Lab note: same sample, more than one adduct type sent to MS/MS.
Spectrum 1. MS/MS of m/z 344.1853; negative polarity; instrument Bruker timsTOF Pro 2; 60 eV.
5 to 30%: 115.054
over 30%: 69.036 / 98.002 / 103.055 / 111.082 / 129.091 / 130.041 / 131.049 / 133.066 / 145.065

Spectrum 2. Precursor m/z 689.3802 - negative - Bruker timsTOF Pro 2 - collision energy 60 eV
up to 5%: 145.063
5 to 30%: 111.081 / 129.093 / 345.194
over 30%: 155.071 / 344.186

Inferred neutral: 345.1926 from 344.1853 as [M-H]-; 345.1937 from 689.3802 as [2M-H]-
1. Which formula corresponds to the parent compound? C20H27NO4
2. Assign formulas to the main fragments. from the [M-H]- precursor, 145.065 C10H9O-; 131.049 C9H7O-; 129.091 C7H13O2-; 111.082 C7H11O-; 103.055 C8H7-
3. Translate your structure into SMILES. C(=O)(O)CC(CC(C)C)C(=O)N1CCOC2(CCc3ccccc32)C1
